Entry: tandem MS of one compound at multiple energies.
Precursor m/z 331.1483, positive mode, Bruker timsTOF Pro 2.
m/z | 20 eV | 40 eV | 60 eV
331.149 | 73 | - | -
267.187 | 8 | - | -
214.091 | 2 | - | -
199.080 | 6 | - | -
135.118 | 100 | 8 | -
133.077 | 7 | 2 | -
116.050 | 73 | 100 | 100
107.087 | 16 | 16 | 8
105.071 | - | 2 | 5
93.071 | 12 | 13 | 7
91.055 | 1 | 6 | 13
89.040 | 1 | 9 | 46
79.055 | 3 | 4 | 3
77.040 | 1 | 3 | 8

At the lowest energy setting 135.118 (C10H15+) is the base peak; at the highest, 116.050 (C8H6N+) is.
adduct: [M+H]+
fragments: 135.118 C10H15+, 116.050 C8H6N+, 107.087 C8H11+, 93.071 C7H9+, 91.055 C7H7+, 89.040 C7H5+
formula: C18H22N2O2S
name: 3-{[(1S,5R,7R)-10,10-dimethyl-3,3-dioxo-3lambda6-thia-4-azatricyclo[5.2.1.0,1,5]decan-4-yl]methyl}benzonitrile
smiles: CC1(C)C2CCC13CS(=O)(=O)N(Cc1cccc(C#N)c1)C3C2
